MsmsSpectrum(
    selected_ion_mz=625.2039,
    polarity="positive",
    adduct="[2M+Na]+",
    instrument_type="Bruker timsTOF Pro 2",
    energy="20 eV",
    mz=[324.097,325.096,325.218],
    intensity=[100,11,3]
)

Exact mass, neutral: 301.1063. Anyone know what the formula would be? C15H15N3O4.
